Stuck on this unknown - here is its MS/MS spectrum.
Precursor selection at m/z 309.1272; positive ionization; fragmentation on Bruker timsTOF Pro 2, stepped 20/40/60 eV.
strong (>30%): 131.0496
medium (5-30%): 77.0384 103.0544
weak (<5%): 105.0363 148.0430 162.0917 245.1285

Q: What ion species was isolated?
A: [M+H]+
Q: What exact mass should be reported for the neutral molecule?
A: 308.1195
Q: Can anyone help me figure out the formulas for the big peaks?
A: 162.0917 C10H12NO+; 148.0430 C5H10NO2S+; 131.0496 C9H7O+; 105.0363 C4H9OS+; 103.0544 C8H7+; 77.0384 C6H5+
Q: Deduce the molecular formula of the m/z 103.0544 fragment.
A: C8H7+
Q: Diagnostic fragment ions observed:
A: 77.0384 = phenyl
Q: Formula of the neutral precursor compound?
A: C15H20N2O3S
Q: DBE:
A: 7
Q: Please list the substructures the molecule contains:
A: urea; benzene ring; furan
Q: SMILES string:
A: CN(Cc1cc2ccccc2o1)C(=O)NCCCS(C)=O
